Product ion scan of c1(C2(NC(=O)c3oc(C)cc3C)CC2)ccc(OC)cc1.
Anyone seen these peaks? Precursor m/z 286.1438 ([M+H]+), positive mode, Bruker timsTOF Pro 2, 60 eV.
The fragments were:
(65.039 0.054)
(67.055 0.083)
(77.039 0.129)
(78.046 0.068)
(91.055 0.247)
(95.050 0.036)
(103.055 0.064)
(104.062 0.080)
(107.049 0.047)
(115.055 0.226)
(117.069 0.021)
(123.044 1.000)
(128.063 0.021)
(131.049 0.122)
(132.057 0.049)
